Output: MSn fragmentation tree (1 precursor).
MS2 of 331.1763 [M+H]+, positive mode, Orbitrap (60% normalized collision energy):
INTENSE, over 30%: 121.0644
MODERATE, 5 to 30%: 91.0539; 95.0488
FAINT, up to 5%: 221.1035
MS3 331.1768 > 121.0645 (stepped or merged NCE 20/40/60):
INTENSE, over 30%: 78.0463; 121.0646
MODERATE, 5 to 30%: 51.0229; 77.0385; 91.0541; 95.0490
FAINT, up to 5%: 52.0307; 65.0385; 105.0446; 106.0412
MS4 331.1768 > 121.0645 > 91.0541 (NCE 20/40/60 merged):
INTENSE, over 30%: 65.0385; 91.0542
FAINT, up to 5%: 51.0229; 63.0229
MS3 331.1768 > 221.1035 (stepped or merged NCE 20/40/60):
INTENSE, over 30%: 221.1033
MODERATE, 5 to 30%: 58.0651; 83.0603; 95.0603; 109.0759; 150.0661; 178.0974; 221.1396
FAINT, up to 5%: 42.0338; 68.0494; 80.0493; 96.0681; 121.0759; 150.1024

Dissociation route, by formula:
C17H23N4O3+ -(C9H14N4O2)-> C8H9O+ -(CH2O)-> C7H7+
C17H23N4O3+ -(C7H10O)-> C10H13N4O2+
Formula	C17H22N4O3
Name	N-{1-[(4-methoxyphenyl)methyl]-1H-pyrazol-3-yl}-2-methylmorpholine-4-carboxamide
Smiles	COc1ccc(Cn2ccc(NC(=O)N3CCOC(C)C3)n2)cc1
